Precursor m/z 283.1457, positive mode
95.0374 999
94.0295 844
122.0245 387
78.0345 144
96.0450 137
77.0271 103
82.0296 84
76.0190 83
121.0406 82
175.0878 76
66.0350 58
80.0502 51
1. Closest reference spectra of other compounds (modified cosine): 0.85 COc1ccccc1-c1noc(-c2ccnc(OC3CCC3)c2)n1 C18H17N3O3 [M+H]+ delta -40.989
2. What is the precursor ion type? [M+H]+
3. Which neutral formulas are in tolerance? C16H23ClO2 (-0.8 ppm), C14H19FN2O3 (+1.6 ppm), C12H24FO4P (-4.3 ppm), C12H16F2N6 (-7.2 ppm); 23 CHNOPSFCl formulas within 10 ppm
4. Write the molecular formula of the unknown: C14H19FN2O3
5. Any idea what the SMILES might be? CC(C)Oc1cc(C(=O)N2CC(F)CC2CO)ccn1
6. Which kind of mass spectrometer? Bruker timsTOF Pro 2
7. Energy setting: 60 eV
8. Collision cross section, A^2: 166.7
